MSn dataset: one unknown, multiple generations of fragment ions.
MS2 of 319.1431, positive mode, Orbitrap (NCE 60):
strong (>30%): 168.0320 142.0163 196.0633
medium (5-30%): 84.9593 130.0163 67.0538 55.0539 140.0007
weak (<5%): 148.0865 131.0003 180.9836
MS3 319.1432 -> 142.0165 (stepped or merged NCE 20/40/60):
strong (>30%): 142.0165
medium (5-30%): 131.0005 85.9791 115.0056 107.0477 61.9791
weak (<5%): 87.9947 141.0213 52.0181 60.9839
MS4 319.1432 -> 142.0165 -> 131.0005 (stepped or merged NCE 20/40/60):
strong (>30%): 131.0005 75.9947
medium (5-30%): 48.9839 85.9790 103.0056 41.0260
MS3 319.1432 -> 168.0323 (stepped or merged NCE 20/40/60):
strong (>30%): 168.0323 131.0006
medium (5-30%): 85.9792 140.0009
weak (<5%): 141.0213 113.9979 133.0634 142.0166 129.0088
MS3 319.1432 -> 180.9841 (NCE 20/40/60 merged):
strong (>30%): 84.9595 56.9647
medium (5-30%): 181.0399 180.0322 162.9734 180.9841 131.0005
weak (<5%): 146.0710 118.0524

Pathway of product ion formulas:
C15H20ClN6+ -(C10H15N3)-> C5H5ClN3+
C15H20ClN6+ -(C8H13N3)-> C7H7ClN3+
1. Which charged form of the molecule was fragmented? [M+H]+
2. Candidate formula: C15H19ClN6
3. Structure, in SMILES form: Cc1cnc(N(C)C2CCCN(c3ncc(Cl)cn3)C2)nc1
